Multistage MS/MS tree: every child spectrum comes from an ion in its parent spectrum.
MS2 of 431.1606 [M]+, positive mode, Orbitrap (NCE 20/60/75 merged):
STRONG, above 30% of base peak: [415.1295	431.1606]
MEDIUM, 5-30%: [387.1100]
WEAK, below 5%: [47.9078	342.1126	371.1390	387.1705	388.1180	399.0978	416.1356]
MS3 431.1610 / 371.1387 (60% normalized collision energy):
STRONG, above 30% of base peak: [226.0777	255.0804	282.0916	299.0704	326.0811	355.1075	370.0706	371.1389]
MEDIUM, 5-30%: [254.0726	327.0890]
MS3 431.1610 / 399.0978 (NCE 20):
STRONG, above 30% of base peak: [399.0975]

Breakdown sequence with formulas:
C25H23N2O5+, minus C2H4O2 gives C23H19N2O3+
C25H23N2O5+, minus C2H8 gives C23H15N2O5+
Q: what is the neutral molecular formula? C25H23N2O5+
Class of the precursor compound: 1-benzopyrans
Canonical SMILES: CN(C)c1ccc2c(-c3ccc(C(=O)O)cc3C(=O)O)c3ccc(=[N+](C)C)cc-3oc2c1
Compound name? 5-carboxy methylrhodamine
